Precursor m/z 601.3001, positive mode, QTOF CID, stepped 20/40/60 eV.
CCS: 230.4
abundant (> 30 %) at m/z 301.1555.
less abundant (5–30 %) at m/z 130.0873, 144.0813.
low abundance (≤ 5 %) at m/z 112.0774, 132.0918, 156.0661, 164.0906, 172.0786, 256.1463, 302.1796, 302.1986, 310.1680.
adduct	[2M+H]+
formula	C17H20N2O3
smiles	Cc1cccc2c(CC(=O)N3CCCC(C(=O)O)C3)c[nH]c12
